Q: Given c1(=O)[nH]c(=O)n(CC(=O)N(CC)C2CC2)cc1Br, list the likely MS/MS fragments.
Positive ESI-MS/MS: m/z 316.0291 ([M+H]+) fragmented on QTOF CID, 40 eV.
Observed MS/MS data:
86.0968 41 C5H12N+
104.9340 12
131.9450 8
159.9400 100
202.9457 23 C5H4BrN2O2+
Collision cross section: 160.6
